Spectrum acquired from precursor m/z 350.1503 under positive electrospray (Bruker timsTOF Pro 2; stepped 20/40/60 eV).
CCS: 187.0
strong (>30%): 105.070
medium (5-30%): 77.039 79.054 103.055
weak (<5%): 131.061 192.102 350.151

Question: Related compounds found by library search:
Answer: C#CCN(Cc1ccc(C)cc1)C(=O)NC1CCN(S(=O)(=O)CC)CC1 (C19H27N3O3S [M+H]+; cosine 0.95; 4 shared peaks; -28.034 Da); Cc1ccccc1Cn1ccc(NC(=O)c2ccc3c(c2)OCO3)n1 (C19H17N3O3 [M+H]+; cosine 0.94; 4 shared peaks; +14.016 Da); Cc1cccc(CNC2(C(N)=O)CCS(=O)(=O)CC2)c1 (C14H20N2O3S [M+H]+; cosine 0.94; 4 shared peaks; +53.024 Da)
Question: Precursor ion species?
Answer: [M+H]+
Question: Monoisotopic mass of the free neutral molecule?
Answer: 349.1426
Question: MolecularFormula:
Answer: C20H19N3O3
Question: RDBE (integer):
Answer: 13
Question: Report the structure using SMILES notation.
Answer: COC(=O)CN(Cc1ccccc1C)C(=O)c1cnc2ccccc2n1
